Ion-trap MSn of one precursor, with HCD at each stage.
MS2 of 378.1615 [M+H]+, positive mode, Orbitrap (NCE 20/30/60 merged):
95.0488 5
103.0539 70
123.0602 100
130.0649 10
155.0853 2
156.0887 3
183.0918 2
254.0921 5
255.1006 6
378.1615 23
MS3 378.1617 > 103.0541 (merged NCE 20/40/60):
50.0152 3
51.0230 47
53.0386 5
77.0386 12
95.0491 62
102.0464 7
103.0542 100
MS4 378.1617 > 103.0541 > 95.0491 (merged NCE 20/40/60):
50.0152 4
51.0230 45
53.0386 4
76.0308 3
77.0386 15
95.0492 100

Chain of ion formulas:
C22H21FN3O2+ -(C14H14FN3O2)-> C8H7+
So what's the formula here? C22H20FN3O2. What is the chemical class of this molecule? Amino acids, peptides, and analogues. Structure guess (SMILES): Cc1[nH]c2ccccc2c1C1=C(NCCc2ccc(F)cc2)C(=O)N(C)C1=O. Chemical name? IM-12.
